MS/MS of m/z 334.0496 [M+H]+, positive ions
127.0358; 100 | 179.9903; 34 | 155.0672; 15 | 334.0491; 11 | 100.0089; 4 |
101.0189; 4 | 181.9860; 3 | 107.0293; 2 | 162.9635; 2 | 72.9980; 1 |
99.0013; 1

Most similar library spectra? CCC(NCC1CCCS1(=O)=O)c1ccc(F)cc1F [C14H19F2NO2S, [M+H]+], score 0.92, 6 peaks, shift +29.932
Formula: C12H13F2N3O2S2
What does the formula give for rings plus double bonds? 7
Substructures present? sulfonamide, benzene ring, thiazole, aryl fluoride
Annotation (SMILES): CCC(Nc1ncc(S(N)(=O)=O)s1)c1cc(F)ccc1F
MS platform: Bruker timsTOF Pro 2
Which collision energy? stepped 20/40/60 eV
CCS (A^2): 174.2
